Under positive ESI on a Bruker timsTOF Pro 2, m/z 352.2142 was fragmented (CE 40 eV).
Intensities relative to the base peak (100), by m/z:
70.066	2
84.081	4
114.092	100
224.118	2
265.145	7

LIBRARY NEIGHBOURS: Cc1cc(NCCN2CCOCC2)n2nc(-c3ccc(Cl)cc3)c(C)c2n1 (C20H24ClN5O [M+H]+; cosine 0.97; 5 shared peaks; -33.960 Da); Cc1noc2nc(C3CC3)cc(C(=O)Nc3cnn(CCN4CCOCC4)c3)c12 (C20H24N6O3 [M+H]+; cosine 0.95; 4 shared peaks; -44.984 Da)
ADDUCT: [M+H]+
FORMULA: C20H25N5O
PRECURSOR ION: C20H26N5O+
FRAGMENTS: 265.145 C16H17N4+, 114.092 C6H12NO+, 84.081 C5H10N+
NAME: 3,5-dimethyl-N-[2-(morpholin-4-yl)ethyl]-2-phenylpyrazolo[1,5-a]pyrimidin-7-amine
SMILES: Cc1cc(NCCN2CCOCC2)n2nc(-c3ccccc3)c(C)c2n1
